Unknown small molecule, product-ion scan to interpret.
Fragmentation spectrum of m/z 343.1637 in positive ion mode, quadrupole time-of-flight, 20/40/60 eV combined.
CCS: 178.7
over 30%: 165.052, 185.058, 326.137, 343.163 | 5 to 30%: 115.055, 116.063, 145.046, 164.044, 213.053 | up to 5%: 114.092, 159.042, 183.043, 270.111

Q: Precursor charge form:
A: [M+H]+
Q: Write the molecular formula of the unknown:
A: C17H21F3N2O2
Q: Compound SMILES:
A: C1CC1(C(=O)N1CCCOC(CN)C1)c1ccc(C(F)(F)F)cc1
